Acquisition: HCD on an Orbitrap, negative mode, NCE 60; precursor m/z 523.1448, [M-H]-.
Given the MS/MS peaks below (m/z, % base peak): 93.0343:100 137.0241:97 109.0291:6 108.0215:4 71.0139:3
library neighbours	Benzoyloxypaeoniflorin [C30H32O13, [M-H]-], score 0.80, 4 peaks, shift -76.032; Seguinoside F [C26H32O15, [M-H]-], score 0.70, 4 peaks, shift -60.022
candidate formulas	C14H31ClF5N6O3PS (-0.7 ppm), C17H24F4N10OS2 (+1.7 ppm), C32H20F4N2O (+1.7 ppm), C24H28O13 (-1.7 ppm), C27H31Cl2FO5 (-2.3 ppm); 276 CHNOPSFCl formulas within 5 ppm
formula	C24H28O13
fragments	137.0241 C7H5O3-; 109.0291 C6H5O2-; 93.0343 C6H5O-
rdbe	11
np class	Terpenoids > Meroterpenoids > Meromonoterpenoids
smiles	O=C(OCC1(O)COC(OC2C(Oc3ccc(O)cc3)OC(CO)C(O)C2O)C1O)c1ccc(O)cc1
